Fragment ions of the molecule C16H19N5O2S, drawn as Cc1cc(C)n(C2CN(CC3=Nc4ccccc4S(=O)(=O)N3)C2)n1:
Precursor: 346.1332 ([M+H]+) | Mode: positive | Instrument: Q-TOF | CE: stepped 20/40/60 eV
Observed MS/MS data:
Product m/z:
68.0499 92.0501 97.0768 109.0768 123.0926 135.0927 184.0872 186.1029 214.0440 232.0545 250.0647 346.1339
I:
8 7 25 9 9 9 7 19 10 23 18 100
ion:
[C4H6N+] [C6H6N+] [C5H9N2+] [C6H9N2+] [C7H11N2+] [C8H11N2+] [C11H10N3+] [C11H12N3+] - [C11H10N3OS+] [C11H12N3O2S+] [C16H20N5O2S+]
Collision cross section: 175.6
